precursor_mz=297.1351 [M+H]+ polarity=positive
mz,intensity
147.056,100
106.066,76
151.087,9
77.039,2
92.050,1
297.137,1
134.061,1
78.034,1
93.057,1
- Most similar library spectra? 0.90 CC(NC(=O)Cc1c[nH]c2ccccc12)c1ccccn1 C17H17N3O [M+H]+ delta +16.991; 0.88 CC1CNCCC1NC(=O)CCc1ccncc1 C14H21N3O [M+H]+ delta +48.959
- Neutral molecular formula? C16H16N4O2
- Annotate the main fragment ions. 151.087 C8H11N2O+; 147.056 C8H7N2O+; 106.066 C7H8N+
- Predicted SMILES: O=C(CCc1ccncc1)NCc1ccc2[nH]c(=O)[nH]c2c1
- Annotated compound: N-[(2-oxo-2,3-dihydro-1H-1,3-benzodiazol-5-yl)methyl]-3-(pyridin-4-yl)propanamide
- Which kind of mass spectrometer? Bruker timsTOF Pro 2
- CE: 40 eV
- CCS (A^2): 164.5
